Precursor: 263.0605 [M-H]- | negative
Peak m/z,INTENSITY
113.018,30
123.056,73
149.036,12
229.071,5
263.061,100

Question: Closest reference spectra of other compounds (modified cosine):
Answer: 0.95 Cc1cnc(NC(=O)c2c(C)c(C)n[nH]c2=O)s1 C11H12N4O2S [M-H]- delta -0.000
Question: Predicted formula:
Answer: C11H12N4O2S
Question: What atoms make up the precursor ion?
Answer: C11H11N4O2S-
Question: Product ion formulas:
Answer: 149.036 C7H5N2O2-, 123.056 C6H7N2O-, 113.018 C4H5N2S-
Question: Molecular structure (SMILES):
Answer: Cc1csc(NC(=O)c2c(C)c(C)n[nH]c2=O)n1
Question: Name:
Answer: 5,6-dimethyl-N-(4-methyl-1,3-thiazol-2-yl)-3-oxo-2,3-dihydropyridazine-4-carboxamide
Question: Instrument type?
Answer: Bruker timsTOF Pro 2
Question: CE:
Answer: 20 eV
Question: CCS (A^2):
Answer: 158.3
